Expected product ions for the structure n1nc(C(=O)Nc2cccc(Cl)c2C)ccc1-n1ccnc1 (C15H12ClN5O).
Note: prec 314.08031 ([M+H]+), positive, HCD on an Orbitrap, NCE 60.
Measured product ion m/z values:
Major [> 30 %] at m/z 69.04478 [C3H5N2+] / 79.02917 [C4H3N2+].
Moderate [5–30 %] at m/z 52.01827 [C3H2N+] / 125.01565 [C7H6Cl+] / 140.02672 [C7H7ClN+].
Minor [≤ 5 %] at m/z 42.03393 / 68.03696 [C3H4N2+] / 97.03986 / 120.05604 / 168.02187 [C8H7ClNO+] / 314.08243 [C15H13ClN5O+].
